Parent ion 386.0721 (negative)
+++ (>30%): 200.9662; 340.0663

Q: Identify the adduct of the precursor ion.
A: [M+HCOO]-
Q: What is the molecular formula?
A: C14H20BrN3O2
Q: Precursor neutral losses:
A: CH2O2 (formic acid from the adduct) to 340.0663
Q: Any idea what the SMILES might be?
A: c1(Br)cn(C)c(=O)cc1NC(=O)NCC1(C(C)C)CC1
Q: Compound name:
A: 1-(5-bromo-1-methyl-2-oxo-1,2-dihydropyridin-4-yl)-3-{[1-(propan-2-yl)cyclopropyl]methyl}urea
Q: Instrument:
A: Orbitrap ID-X
Q: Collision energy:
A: NCE 20
